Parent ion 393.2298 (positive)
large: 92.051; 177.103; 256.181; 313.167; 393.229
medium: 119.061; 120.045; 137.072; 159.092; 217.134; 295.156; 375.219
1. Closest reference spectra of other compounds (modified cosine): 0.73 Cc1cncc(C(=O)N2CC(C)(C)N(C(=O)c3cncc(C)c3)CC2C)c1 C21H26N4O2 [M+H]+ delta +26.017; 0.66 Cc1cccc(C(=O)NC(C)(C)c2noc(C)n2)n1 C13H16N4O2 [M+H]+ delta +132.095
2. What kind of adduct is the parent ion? [M+H]+
3. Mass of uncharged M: 392.2212
4. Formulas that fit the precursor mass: C10H27F3N10O3 (+1.4 ppm), C17H33ClF4N2O (+2.0 ppm), C23H28N4O2 (+3.3 ppm); 54 CHNOPSFCl formulas within 10 ppm
5. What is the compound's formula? C23H28N4O2
6. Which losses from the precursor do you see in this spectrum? H2O (water) to 375.219
7. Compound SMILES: Cc1cccc(C(=O)N2CC3(CCCC3)N(C(=O)c3cccc(C)n3)CC2C)n1
8. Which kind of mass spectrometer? Bruker timsTOF Pro 2
9. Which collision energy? 20/40/60 eV combined
10. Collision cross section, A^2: 186.5
